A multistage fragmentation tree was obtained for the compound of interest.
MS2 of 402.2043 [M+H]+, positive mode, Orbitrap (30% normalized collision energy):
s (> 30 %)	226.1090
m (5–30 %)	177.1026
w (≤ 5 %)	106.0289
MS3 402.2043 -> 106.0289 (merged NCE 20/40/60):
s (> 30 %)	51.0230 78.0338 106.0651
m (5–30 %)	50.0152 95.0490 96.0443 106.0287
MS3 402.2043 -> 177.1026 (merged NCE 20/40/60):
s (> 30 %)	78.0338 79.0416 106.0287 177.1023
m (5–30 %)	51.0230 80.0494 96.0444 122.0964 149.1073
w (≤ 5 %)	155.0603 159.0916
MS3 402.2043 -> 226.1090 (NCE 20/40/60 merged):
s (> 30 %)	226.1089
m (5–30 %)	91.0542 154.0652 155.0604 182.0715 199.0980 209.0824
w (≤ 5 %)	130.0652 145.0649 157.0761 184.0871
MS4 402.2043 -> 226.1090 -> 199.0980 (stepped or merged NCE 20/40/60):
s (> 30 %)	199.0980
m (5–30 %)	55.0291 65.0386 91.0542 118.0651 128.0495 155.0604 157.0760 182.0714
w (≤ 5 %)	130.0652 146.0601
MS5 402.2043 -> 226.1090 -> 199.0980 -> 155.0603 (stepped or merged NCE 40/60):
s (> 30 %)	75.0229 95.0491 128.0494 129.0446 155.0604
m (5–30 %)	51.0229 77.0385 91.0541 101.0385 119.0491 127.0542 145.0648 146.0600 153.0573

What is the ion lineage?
C22H24N7O+ -(C16H20N6)-> C6H4NO+
C22H24N7O+ -(C12H11N5)-> C10H13N2O+
C22H24N7O+ -(C10H12N2O)-> C12H12N5+ -(CHN)-> C11H11N4+ -(CH4N2)-> C10H7N2+
What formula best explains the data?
C22H23N7O
Tentative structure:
C(NC(=O)c1ccncc1)C(C)(C)n1nc(-c2ccc(C)cc2)c2c(N)ncnc21
